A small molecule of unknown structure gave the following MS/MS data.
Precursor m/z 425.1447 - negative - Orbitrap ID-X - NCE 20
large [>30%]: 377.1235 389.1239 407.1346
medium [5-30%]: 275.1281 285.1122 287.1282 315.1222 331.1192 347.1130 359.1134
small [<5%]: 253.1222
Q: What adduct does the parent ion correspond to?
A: [M-H]-
Q: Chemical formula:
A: C20H26O10
Q: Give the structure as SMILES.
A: CC1=CC(=O)C(O)C2(C)C1CC1OC(=O)C(O)C3(O)C4(CO)OCC13C2C(O)C4O
Q: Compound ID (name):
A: yadanziolide A
